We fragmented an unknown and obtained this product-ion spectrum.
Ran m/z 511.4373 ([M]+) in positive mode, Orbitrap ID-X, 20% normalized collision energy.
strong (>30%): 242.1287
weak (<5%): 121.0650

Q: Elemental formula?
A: C32H55N4O+
Q: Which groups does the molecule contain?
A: methoxy; quaternary ammonium; benzene ring; pyrimidine; long alkyl chain
Q: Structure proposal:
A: CCCCCCCCCCCCCCCC[N+](C)(C)CCN(Cc1ccc(OC)cc1)c1ncccn1
Q: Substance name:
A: thonzonium
